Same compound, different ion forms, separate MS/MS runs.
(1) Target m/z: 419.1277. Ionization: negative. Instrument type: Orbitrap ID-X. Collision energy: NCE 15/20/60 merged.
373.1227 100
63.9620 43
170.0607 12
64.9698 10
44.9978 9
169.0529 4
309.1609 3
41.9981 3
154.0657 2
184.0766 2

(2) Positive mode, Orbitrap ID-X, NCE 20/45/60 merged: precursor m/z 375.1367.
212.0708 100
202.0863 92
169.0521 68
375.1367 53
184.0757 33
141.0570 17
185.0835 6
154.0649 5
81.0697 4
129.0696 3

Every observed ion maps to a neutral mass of 374.1295 from 419.1277 as [M+HCOO]-, 374.1294 from 375.1367 as [M+H]+.
{"formula": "C19H22N2O4S", "fragments": "from the [M+H]+ precursor, 212.0708 C13H10NO2+, 184.0757 C12H10NO+, 154.0649 C11H8N+, 81.0697 C6H9+", "smiles": "COc1ccc(-c2cncc(C(=O)NCC3CCS(=O)(=O)CC3)c2)cc1"}
